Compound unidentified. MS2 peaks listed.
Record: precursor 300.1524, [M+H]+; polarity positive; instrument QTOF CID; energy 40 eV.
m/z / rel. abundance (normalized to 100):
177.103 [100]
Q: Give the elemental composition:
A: C14H19F2N3O2
Q: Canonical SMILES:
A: O=C(c1cc(C2CCCCC2)n[nH]1)N1CC(O)(C(F)F)C1
Q: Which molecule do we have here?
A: 1-(3-cyclohexyl-1H-pyrazole-5-carbonyl)-3-(difluoromethyl)azetidin-3-ol
